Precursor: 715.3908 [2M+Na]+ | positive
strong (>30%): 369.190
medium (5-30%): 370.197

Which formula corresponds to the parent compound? C18H26N4O3
How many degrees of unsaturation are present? 8
Instrument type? Bruker timsTOF Pro 2
Energy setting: 20 eV
CCS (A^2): 278.7
